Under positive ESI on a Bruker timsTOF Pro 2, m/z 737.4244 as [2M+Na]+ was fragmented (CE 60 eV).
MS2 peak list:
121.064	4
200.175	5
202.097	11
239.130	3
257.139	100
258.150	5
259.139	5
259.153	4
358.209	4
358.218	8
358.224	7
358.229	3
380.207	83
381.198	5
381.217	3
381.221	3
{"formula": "C19H27N5O2", "fragments": "380.207 C19H27N5NaO2+; 257.139 C14H17N4O+; 239.130 C14H15N4+; 202.097 C11H12N3O+; 200.175 C10H22N3O+", "rdbe": "9", "smiles": "CCN(CC)C(=O)CN1CCN(C(=O)c2n[nH]c3ccc(C)cc23)CC1", "name": "N,N-diethyl-2-[4-(5-methyl-1H-indazole-3-carbonyl)piperazin-1-yl]acetamide"}
